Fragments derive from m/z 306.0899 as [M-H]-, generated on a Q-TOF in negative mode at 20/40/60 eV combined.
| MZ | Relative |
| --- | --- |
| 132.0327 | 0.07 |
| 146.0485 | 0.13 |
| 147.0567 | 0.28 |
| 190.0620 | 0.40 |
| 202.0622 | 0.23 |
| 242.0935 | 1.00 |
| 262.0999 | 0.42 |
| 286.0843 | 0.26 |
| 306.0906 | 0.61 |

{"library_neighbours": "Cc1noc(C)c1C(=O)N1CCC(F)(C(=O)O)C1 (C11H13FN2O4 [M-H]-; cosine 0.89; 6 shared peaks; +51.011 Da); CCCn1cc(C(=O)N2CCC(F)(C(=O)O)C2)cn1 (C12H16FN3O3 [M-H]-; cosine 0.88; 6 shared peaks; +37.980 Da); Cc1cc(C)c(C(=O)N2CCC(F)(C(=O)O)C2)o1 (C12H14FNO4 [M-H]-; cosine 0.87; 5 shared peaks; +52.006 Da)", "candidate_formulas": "C14H14FN3O4 (+1.1 ppm), C10H19ClN5O2P (+2.2 ppm), C12H19FNO5P (-4.3 ppm), C13H17F3NO2P (+7.4 ppm), C12H14ClN7O (+7.6 ppm); 48 CHNOPSFCl formulas within 10 ppm", "formula": "C14H14FN3O4", "groups": "carboxylic acid, amide, benzene ring, pyrrolidine, imidazole", "smiles": "Cn1c(=O)[nH]c2ccc(C(=O)N3CCC(F)(C(=O)O)C3)cc21"}
